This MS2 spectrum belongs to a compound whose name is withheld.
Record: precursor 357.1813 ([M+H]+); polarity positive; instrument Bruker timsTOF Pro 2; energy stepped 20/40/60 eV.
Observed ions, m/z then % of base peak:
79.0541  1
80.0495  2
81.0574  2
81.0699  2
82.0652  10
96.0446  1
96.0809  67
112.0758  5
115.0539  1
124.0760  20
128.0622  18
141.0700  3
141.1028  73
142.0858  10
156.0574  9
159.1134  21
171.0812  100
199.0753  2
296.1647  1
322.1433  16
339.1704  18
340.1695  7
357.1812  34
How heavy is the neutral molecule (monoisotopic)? 356.1736
Parent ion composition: C20H25N2O4+
Peak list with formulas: 171.0812 C12H11O+; 159.1134 C7H15N2O2+; 141.1028 C7H13N2O+; 124.0760 C7H10NO+; 96.0809 C6H10N+
Write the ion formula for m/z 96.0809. C6H10N+
What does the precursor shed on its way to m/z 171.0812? C8H14N2O3
Give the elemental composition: C20H24N2O4
Double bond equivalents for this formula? 10
Detected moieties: amide, alcohol, methoxy, benzene ring, piperidine
State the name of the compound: 2-{3-hydroxy-1-[2-(7-methoxynaphthalen-1-yl)acetyl]piperidin-3-yl}acetamide
Give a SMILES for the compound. COc1ccc2cccc(CC(=O)N3CCCC(O)(CC(N)=O)C3)c2c1
